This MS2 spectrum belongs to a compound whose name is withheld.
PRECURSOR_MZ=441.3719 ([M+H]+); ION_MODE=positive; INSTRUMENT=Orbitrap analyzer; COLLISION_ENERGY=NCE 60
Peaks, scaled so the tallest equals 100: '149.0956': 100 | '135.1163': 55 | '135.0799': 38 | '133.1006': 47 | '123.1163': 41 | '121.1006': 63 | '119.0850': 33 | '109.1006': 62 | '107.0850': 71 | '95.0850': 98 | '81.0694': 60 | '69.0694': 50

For [M+H]+ the neutral molecule weighs 441.3719 - 1.0073 = 440.3646.
9 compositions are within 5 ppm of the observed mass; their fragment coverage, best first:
C23H45FN6O +1.7 ppm, 100%
C30H48O2 -1.8 ppm, 100%
C25H49ClN4 +0.1 ppm, 89%
C28H47F3 +3.7 ppm, 81%
C26H44N6 +4.3 ppm, 81%
Tied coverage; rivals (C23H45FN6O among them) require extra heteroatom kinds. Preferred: C30H48O2, -1.8 ppm, RDBE 7.
Interpreting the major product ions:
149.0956 C10H13O+, loss of C20H36O
121.1006 C9H13+, loss of C21H36O2
109.1006 C8H13+, loss of C22H36O2
107.0850 C8H11+, loss of C22H38O2
95.0850 C7H11+, loss of C23H38O2
Substructure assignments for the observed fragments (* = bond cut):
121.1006 *C1C(C)C(C)CCC1(*)C
Output: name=neoilexonol; formula=C30H48O2; smiles=CC1CCC2(C)CCC3(C)C(=CC(=O)C4C5(C)CCC(O)C(C)(C)C5CCC43C)C2C1C
What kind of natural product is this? Terpenoids > Triterpenoids
Reported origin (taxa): Ilex goshiensis, Ilex buergeri
